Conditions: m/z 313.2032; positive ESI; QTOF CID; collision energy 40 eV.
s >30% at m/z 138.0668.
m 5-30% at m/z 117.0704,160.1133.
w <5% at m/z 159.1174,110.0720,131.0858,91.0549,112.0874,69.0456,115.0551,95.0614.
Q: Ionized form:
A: [M+H]+
Q: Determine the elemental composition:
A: C18H24N4O
Q: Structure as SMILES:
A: CC1(C)C(c2ccccc2)CCN1C(=O)Nc1cc(C)nn1C
